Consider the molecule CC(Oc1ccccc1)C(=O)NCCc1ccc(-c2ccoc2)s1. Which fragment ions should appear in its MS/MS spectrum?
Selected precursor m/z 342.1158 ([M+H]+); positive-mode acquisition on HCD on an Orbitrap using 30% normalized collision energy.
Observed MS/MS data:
strong (>30%): 177.037 121.065
medium (5-30%): 203.052 191.052 149.042
weak (<5%): 220.080 176.029 115.054
